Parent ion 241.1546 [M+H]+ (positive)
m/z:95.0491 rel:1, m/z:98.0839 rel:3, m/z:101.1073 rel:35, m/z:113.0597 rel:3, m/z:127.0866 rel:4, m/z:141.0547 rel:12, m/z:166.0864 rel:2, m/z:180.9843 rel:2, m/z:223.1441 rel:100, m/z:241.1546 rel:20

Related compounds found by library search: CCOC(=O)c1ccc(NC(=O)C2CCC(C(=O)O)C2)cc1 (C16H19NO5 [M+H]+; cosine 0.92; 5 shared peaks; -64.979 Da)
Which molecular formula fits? C12H20N2O3
Structural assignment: CN1CCN(C(=O)C2C(C(=O)O)C2(C)C)CC1
What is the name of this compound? (1R,3R)-2,2-dimethyl-3-(4-methylpiperazine-1-carbonyl)cyclopropane-1-carboxylic acid
MS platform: Orbitrap ID-X
Which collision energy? NCE 20%
